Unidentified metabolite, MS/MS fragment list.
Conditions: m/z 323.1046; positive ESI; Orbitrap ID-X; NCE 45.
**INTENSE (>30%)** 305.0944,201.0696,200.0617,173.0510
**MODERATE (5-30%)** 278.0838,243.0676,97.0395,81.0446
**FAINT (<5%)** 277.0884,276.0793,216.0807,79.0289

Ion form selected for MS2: [M+H]+. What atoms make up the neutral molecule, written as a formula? C16H11FN6O. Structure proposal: O=C(NNc1nc2cc(F)ccc2n2cccc12)c1cnccn1.
